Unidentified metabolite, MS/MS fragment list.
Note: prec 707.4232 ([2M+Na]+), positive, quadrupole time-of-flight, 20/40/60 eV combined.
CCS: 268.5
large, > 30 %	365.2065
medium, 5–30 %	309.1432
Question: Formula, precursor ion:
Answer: C36H52N12NaO2+
Question: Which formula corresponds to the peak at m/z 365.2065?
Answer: C18H26N6NaO+
Question: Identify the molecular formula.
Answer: C18H26N6O
Question: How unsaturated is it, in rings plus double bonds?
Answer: 9
Question: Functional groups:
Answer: amide; piperidine; pyrazole; pyrimidine
Question: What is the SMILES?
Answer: Cc1c(C(=O)NC2CCCN(c3ncccn3)C2)cnn1C(C)(C)C
